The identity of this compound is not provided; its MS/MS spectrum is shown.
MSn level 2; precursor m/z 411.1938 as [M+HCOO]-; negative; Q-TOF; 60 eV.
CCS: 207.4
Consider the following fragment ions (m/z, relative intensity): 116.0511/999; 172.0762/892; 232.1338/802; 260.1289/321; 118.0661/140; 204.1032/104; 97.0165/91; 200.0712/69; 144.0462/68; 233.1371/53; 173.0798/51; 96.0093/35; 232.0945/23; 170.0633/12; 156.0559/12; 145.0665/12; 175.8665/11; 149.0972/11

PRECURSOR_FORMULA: C23H27N2O5-. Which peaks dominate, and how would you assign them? 232.1338 C14H18NO2-, 172.0762 C11H10NO-, 116.0511 C8H6N-. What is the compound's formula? C22H26N2O3. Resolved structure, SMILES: CC(C)OCc1ccc(CNC(=O)C2CC(=O)N(c3ccccc3)C2)cc1.
